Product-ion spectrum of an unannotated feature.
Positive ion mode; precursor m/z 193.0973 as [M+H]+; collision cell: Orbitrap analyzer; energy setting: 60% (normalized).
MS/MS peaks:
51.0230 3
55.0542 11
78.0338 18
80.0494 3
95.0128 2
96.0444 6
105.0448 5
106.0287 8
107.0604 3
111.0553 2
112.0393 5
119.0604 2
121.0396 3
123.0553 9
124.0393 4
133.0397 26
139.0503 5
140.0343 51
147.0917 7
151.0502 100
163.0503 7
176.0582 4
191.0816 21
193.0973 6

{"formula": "C10H12N2O2", "groups": "carboxylic acid, aniline nitrogen, pyridine, pyrrolidine", "smiles": "O=C(O)c1ccc(N2CCCC2)nc1"}
